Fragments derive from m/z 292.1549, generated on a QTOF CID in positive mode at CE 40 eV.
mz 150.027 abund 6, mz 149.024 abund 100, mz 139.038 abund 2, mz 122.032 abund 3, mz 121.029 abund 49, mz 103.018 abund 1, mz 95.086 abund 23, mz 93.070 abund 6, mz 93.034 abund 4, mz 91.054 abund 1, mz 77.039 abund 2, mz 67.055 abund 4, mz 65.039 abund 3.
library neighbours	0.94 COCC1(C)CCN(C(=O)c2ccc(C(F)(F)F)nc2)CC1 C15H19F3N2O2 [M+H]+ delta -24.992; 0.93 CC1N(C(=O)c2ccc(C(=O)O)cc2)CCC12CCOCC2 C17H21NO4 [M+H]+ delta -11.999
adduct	[M+H]+
formula	C16H21NO4
fragments	149.024 C8H5O3+; 121.029 C7H5O2+; 95.086 C7H11+; 93.070 C7H9+; 93.034 C6H5O+; 67.055 C5H7+; 65.039 C5H5+
smiles	COC1C(C)C(NC(=O)c2cccc(C(=O)O)c2)C1(C)C
name	3-[(3-methoxy-2,2,4-trimethylcyclobutyl)carbamoyl]benzoic acid
